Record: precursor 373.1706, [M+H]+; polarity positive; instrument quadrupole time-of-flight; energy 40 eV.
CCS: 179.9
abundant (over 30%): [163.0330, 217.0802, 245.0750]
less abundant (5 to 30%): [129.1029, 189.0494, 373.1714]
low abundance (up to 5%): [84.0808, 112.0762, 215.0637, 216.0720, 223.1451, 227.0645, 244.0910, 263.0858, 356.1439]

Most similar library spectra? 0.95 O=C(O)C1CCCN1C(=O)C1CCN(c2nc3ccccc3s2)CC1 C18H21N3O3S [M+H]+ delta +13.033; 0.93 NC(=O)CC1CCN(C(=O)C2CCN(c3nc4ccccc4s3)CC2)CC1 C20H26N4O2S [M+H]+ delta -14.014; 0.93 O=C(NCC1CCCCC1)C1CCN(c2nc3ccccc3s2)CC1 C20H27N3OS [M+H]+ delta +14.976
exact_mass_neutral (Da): 372.1620
Formulas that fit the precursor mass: C19H24N4O2S (+3.6 ppm), C14H29ClN2O7 (-8.1 ppm), C13H21FN8O4 (-9.8 ppm); 82 CHNOPSFCl formulas within 10 ppm
Proposed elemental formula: C19H24N4O2S
Precursor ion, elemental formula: C19H25N4O2S+
Assigned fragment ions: 245.0750 C13H13N2OS+, 217.0802 C12H13N2S+, 163.0330 C8H7N2S+
Suggested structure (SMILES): NC(=O)C1CCCN(C(=O)C2CCN(c3nc4ccccc4s3)CC2)C1
